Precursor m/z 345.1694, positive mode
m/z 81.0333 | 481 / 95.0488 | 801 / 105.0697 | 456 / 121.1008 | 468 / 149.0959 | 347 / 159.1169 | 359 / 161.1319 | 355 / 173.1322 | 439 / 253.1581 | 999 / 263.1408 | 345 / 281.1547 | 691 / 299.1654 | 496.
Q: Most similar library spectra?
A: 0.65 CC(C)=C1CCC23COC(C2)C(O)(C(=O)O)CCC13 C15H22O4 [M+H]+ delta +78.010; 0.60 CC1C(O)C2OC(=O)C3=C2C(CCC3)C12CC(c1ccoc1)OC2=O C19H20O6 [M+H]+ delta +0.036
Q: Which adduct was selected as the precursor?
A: [M+H-H2O]+
Q: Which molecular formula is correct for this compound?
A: C20H26O6
Q: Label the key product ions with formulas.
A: 253.1581 C18H21O+, 121.1008 C9H13+, 105.0697 C8H9+, 95.0488 C6H7O+, 81.0333 C5H5O+
Q: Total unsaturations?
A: 8
Q: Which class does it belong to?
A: Lipids and lipid-like molecules > Prenol lipids > Terpene lactones
Q: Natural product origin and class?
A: Terpenoids > Diterpenoids > Colensane and Clerodane diterpenoids
Q: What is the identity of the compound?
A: Teukotschyn
Q: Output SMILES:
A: CC1CC(O)C23COC(O)C2CCCC3C12CC(c1ccoc1)OC2=O
Q: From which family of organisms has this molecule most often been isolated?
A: Lamiaceae
Q: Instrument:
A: Orbitrap ID-X
Q: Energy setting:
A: NCE 30%
